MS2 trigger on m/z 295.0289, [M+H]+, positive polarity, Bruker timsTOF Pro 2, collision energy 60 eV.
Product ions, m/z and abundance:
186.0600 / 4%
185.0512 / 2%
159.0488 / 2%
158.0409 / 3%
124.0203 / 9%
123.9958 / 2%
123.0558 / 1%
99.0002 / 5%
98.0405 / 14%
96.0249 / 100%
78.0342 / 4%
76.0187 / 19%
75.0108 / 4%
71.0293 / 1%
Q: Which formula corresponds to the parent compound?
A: C13H8ClFN2O3
Q: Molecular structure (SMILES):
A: O=C(O)c1cc(Cl)cc(NC(=O)c2cncc(F)c2)c1
